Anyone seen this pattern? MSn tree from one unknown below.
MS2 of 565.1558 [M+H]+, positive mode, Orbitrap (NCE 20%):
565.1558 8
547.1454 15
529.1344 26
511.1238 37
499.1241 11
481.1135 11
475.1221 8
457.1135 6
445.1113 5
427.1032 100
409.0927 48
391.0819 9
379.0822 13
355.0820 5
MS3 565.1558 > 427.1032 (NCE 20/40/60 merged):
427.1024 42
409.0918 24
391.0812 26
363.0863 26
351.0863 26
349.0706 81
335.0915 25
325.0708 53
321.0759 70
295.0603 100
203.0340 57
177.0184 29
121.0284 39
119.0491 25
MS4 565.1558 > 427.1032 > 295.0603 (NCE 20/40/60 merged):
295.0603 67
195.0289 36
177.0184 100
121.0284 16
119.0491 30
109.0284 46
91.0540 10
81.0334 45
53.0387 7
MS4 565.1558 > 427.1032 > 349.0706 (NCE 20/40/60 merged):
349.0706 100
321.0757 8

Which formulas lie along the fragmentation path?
C26H29O14+ -(C4H10O5)-> C22H19O9+ -(C5H8O4)-> C17H11O5+
C26H29O14+ -(C4H10O5)-> C22H19O9+ -(C2H6O3)-> C20H13O6+
Question: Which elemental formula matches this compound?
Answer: C26H28O14
Question: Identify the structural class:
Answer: Flavonoids / Flavonoid glycosides
Question: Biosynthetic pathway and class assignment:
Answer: Shikimates and Phenylpropanoids > Flavonoids
Question: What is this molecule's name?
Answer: Schaftoside
Question: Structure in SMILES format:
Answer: C1(CO)OC(c2c(O)c(C3OCC(O)C(O)C3O)c3oc(-c4ccc(O)cc4)cc(=O)c3c2O)C(O)C(O)C1O
Question: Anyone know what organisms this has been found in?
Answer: Passiflora incarnata, Vitex polygama, Vitex lucens and others
